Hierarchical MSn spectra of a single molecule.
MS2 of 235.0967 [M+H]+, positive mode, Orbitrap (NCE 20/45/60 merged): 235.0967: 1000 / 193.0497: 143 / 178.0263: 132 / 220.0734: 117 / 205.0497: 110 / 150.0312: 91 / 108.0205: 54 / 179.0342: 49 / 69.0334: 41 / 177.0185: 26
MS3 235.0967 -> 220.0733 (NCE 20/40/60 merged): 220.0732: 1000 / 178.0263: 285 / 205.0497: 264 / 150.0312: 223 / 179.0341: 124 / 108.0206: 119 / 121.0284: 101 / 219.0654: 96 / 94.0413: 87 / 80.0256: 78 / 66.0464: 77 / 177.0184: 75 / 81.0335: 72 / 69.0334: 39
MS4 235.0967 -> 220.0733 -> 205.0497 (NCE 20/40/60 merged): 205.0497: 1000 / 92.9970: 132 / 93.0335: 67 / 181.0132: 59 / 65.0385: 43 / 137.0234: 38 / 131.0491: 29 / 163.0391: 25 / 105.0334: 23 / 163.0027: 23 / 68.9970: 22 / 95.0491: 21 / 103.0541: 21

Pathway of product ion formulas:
C13H15O4+ -(CH3)-> C12H12O4+ -(CH3)-> C11H9O4+
FORMULA: C13H14O4
CLASS: Benzopyrans / 1-benzopyrans
NAME: Antibiotic LL-D253gamma
SMILES: COc1cc2c(c3c1C(=O)CC(C)O3)CCO2
